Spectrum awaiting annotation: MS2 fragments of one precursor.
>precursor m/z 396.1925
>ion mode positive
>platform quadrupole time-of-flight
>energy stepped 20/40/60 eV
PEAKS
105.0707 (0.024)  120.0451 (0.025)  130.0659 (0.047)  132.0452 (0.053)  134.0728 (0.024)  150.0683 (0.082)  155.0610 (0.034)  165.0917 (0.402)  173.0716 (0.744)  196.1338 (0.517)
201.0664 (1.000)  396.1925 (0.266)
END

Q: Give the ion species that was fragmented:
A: [M+H]+
Q: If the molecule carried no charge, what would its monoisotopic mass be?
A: 395.1845
Q: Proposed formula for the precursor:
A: C22H26N3O4+
Q: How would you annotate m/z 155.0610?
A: C10H7N2+
Q: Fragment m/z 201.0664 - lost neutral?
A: C11H17NO2
Q: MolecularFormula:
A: C22H25N3O4
Q: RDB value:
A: 12
Q: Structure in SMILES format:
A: c1(OC)ccc(CCN(C)C(=O)CCc2nc3ccccc3c(=O)[nH]2)cc1OC
